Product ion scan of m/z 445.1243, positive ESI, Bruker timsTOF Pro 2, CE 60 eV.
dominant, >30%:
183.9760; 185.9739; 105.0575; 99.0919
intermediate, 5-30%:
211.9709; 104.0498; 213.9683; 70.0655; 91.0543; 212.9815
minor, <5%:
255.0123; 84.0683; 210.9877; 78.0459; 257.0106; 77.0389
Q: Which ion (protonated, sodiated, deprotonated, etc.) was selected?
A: [M+H]+
Q: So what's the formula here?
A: C21H25BrN4O2
Q: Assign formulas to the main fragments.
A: 211.9709 C8H7BrNO+, 183.9760 C7H7BrN+, 105.0575 C7H7N+, 104.0498 C7H6N+, 99.0919 C5H11N2+
Q: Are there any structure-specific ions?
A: 91.0543 = benzyl/tropylium, 77.0389 = phenyl
Q: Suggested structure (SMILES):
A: Cc1ccc(Br)c(CC(=O)N2CCN(CC(=O)NCc3ccccc3)CC2)n1
Q: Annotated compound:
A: N-benzyl-2-{4-[2-(3-bromo-6-methylpyridin-2-yl)acetyl]piperazin-1-yl}acetamide
